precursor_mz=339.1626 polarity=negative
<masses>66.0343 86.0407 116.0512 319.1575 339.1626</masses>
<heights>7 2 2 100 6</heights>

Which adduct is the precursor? [M-H]-
Formula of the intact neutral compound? C16H22F2N4O2
Top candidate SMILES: O=C(Nc1ccc(N2CCCCC2)nc1)N1CCOCC(F)(F)C1
Instrument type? Orbitrap ID-X
Energy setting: 15% (normalized)
